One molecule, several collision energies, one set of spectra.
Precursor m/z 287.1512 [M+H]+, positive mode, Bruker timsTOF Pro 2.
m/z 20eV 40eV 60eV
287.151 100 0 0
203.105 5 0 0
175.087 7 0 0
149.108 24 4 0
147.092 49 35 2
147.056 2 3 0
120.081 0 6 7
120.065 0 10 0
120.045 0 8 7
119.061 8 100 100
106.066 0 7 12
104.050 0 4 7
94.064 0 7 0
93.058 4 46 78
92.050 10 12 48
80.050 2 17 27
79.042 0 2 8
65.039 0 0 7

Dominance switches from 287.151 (C15H19N4O2+) to 119.061 (C7H7N2+) across the collision energy range.
1. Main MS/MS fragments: 149.108 C9H13N2+; 147.092 C9H11N2+; 119.061 C7H7N2+; 93.058 C6H7N+; 92.050 C6H6N+; 80.050 C5H6N+
2. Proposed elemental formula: C15H18N4O2
3. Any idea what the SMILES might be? Cc1noc(C)c1NC(=O)N(Cc1ccncc1)C1CC1
